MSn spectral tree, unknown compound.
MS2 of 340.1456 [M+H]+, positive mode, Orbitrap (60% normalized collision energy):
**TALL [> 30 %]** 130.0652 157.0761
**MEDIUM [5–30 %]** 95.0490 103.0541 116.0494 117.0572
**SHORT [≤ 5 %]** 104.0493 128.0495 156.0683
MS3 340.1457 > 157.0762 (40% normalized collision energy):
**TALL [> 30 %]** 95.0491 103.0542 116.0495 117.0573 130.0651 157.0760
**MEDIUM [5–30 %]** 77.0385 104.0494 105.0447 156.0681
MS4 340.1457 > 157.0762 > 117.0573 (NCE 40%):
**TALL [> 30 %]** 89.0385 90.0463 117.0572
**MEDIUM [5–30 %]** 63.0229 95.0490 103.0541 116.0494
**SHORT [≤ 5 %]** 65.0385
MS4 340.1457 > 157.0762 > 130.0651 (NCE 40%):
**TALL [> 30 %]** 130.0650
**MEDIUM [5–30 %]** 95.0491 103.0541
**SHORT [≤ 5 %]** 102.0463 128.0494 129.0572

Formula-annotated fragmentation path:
C19H19FN3O2+ -(C9H10FNO2)-> C10H9N2+ -(C2H2N)-> C8H7N+
C19H19FN3O2+ -(C9H10FNO2)-> C10H9N2+ -(CHN)-> C9H8N+
1. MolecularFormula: C19H18FN3O2
2. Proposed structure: COc1cccc(C(=O)N(C)Cc2ccn(-c3ccccc3)n2)c1F
